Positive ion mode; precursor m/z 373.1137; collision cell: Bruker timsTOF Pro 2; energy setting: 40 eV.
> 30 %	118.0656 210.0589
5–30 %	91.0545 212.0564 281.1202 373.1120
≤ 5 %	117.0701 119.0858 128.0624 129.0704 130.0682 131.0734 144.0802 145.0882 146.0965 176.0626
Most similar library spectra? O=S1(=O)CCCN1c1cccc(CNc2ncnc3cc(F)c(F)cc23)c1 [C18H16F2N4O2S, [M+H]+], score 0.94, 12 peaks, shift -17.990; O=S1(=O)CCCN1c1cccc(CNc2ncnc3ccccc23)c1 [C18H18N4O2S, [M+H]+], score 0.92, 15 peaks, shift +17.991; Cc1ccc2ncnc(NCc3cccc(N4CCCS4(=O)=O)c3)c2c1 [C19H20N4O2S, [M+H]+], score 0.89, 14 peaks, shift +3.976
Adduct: [M+H]+
Neutral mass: 372.1056
Formula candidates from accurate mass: C18H17FN4O2S (+2.1 ppm), C10H21F4N2O6P (-2.5 ppm), C12H22FN2O8P (-9.0 ppm); 131 CHNOPSFCl formulas within 10 ppm
Write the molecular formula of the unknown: C18H17FN4O2S
Do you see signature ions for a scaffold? 91.0545 = benzyl/tropylium
Substructures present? aniline nitrogen; sulfonamide; benzene ring; pyrimidine; aryl fluoride
SMILES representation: O=S1(=O)CCCN1c1cccc(CNc2ncnc3ccc(F)cc23)c1
